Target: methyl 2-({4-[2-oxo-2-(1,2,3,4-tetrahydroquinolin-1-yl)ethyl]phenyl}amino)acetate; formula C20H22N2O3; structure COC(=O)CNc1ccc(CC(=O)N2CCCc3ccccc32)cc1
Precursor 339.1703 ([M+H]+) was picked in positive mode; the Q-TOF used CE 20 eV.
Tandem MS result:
m/z,int
178.087,1.00
339.171,0.55
134.097,0.24
279.149,0.09
206.082,0.07
CCS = 188.1
